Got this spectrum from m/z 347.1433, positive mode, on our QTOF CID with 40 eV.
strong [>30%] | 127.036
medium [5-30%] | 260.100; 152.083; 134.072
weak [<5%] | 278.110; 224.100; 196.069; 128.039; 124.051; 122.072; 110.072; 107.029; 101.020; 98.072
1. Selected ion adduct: [M+H]+
2. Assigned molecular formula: C16H16F2N6O
3. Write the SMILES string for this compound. n1cc(C)c(NC(=O)CCn2cncn2)n1Cc1cc(F)ccc1F
4. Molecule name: N-{1-[(2,5-difluorophenyl)methyl]-4-methyl-1H-pyrazol-5-yl}-3-(1H-1,2,4-triazol-1-yl)propanamide
